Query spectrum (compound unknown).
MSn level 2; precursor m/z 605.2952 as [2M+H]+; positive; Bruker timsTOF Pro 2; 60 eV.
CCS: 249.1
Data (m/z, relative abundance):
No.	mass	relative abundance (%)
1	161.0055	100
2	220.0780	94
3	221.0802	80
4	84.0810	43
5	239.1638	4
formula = C17H22N2OS
smiles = CCCN(C(=O)c1ccc2sccc2c1)C1CCNCC1
